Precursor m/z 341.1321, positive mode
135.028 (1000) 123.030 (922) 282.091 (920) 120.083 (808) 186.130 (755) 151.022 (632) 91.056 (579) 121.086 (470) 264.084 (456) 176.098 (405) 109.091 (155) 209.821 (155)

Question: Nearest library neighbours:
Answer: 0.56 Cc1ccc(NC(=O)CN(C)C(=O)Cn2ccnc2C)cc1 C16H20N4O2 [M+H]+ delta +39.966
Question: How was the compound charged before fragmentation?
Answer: [M+H]+
Question: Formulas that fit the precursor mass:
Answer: C19H20N2O2S (+0.8 ppm), C14H21ClN6S (+3.3 ppm), C13H23Cl2FN4O (+4.5 ppm), C7H17F5N8S (+9.2 ppm); 70 CHNOPSFCl formulas within 10 ppm
Question: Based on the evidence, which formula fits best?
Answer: C19H20N2O2S
Question: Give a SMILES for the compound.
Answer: CNC(=O)CN(C(=O)C1CSc2ccccc21)c1ccccc1C
Question: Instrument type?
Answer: Bruker timsTOF Pro 2
Question: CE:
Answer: stepped 20/40/60 eV
Question: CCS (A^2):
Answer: 258.7
